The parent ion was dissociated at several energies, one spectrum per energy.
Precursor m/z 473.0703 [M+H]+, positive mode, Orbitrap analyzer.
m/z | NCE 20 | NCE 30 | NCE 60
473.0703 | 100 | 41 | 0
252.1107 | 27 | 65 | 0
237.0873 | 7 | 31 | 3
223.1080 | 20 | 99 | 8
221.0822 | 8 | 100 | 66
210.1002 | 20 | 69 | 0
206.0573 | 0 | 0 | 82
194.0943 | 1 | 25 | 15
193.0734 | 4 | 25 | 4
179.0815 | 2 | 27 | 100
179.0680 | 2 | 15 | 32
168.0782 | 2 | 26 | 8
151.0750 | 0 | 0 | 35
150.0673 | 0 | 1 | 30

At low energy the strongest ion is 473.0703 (C22H22BrN2O5+), but at high energy 179.0815 (C9H11N2O2+) outgrows it.
formula: C22H21BrN2O5
smiles: COc1cc(OC)c(OC)cc1C=NNC(=O)COc1ccc2ccccc2c1Br
